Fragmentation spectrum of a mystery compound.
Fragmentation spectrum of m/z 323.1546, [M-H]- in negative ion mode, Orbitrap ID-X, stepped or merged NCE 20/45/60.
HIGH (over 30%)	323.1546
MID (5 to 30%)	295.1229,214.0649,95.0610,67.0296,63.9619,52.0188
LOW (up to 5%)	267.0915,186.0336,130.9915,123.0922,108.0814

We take [M-H]-, so the intact neutral weighs 323.1546 + 1.0073 = 324.1619 Da.
Got 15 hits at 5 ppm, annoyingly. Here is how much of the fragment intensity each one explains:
C15H24N4O2S -0.4 ppm, 100%
C14H26ClFN2O3 +0.9 ppm, 85%
C13H26FN2O4P +1.4 ppm, 85%
C12H25FN4O3S -3.9 ppm, 95%
Fragment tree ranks C15H24N4O2S first (-0.4 ppm, RDBE 6).
So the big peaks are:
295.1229 C13H19N4O2S-, loss of ethylene (C2H4)
267.0915 C11H15N4O2S-, loss of C4H8
214.0649 C8H12N3O2S-, loss of C7H11N
130.9915 C3H3N2O2S-, loss of C12H20N2
123.0922 C7H11N2-, loss of C8H12N2O2S
95.0610 C5H7N2-, loss of C10H16N2O2S
67.0296 C3H3N2-, loss of C12H20N2O2S
63.9619 O2S-, loss of C15H23N4
52.0188 C3H2N-, loss of C12H21N3O2S
Portions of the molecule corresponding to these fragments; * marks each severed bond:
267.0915 *Cn1nccc1S(=O)(=O)NC1CCNC12CCC2
214.0649 *NS(=O)(=O)c1ccnn1CC1CCC1
130.9915 *n1nccc1S(*)(=O)=O
123.0922 *NC1CCNC12CCC2
The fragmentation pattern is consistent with O=S(=O)(NC1CCNC12CCC2)c1ccnn1CC1CCC1, formula C15H24N4O2S.
Isomeric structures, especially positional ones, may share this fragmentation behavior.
